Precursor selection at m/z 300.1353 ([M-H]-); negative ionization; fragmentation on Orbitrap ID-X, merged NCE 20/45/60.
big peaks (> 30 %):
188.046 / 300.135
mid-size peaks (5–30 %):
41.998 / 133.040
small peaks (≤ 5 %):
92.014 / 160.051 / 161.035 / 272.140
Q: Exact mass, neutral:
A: 301.1426
Q: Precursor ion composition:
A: C16H18N3O3-
Q: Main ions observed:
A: 272.140 C15H18N3O2-; 188.046 C9H6N3O2-; 160.051 C8H6N3O-; 133.040 C7H5N2O-; 41.998 CNO-
Q: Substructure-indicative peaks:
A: 41.998 = cyanate
Q: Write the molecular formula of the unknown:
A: C16H19N3O3
Q: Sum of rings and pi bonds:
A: 9
Q: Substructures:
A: amide; furan; pyrazole
Q: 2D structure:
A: O=C(c1cc(-c2ccoc2)n[nH]1)N1CC(C2CCOCC2)C1
